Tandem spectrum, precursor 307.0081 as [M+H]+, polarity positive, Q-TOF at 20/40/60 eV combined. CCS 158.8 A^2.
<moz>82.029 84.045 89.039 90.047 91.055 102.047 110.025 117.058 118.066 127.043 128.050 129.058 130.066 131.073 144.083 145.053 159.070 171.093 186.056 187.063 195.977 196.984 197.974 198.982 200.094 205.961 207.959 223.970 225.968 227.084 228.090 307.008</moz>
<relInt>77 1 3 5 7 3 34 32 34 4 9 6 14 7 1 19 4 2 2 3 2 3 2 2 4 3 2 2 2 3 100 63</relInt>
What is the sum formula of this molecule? C13H11BrN2O2
Any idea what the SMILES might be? Cc1cc(C(=O)N2CCc3ccc(Br)cc32)on1
